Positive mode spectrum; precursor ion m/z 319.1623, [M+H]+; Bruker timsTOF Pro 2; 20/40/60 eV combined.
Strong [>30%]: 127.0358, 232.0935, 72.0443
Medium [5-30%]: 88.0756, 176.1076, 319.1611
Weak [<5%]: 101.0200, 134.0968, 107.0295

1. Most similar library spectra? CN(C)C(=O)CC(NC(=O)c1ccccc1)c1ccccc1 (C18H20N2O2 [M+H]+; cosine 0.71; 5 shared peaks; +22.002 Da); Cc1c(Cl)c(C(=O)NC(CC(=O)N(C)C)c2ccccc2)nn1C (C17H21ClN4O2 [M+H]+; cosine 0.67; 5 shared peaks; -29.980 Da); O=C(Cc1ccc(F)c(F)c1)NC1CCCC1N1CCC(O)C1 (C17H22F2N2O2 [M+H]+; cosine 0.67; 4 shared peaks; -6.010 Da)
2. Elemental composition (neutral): C18H20F2N2O
3. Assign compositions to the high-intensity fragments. 232.0935 C14H12F2N+; 176.1076 C11H14NO+; 134.0968 C9H12N+; 127.0358 C7H5F2+; 88.0756 C4H10NO+; 72.0443 C3H6NO+
4. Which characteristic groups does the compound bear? amide; secondary amine; benzene ring; aryl fluoride
5. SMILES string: CN(C)C(=O)CC(NCc1cc(F)cc(F)c1)c1ccccc1
